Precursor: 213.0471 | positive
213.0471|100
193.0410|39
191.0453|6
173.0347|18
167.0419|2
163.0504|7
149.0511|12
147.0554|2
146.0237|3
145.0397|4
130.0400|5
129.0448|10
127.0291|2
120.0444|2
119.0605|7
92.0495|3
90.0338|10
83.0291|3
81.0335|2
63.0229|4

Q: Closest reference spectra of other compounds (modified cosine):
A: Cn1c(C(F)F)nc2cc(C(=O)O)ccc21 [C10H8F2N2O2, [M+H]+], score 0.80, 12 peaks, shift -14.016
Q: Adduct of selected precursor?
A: [M+H]+
Q: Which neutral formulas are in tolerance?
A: C9H6F2N2O2 (+0.4 ppm), C12H8N2S (-4.7 ppm), C6H7F3N2O3 (-5.0 ppm); 7 CHNOPSFCl formulas within 5 ppm
Q: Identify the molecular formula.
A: C9H6F2N2O2
Q: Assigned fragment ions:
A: 193.0410 C9H6FN2O2+; 173.0347 C9H5N2O2+; 163.0504 C8H7N2O2+; 149.0511 C8H6FN2+; 145.0397 C8H5N2O+; 129.0448 C8H5N2+; 119.0605 C7H7N2+
Q: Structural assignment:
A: O=C(O)c1ccc2nc(C(F)F)[nH]c2c1
Q: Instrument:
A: Orbitrap ID-X, MSn scans merged into one pseudo-MS2
Q: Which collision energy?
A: stepped or merged NCE 20/40/45/60
